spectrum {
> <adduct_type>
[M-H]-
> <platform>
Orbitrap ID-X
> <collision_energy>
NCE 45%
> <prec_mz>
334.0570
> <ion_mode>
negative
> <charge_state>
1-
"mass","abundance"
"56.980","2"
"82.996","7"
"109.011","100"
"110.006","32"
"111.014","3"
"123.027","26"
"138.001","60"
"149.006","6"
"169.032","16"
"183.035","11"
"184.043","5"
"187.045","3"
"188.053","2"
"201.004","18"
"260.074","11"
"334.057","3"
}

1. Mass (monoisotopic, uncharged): 335.0650
2. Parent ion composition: C16H16NO3S2-
3. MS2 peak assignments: 184.043 C8H10NO2S-; 183.035 C8H9NO2S-; 169.032 C8H9O2S-; 149.006 C8H5OS-; 138.001 C6H4NOS-; 123.027 C7H7S-; 110.006 C5H4NS-; 109.011 C6H5S-
4. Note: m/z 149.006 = C8H5OS-
5. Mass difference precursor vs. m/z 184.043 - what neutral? C8H6OS
6. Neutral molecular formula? C16H17NO3S2
7. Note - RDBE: 9
8. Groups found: ester, amide, thioether, benzene ring, thiophene
9. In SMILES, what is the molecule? CCOC(=O)c1sc(NC(=O)CSc2ccccc2)cc1C
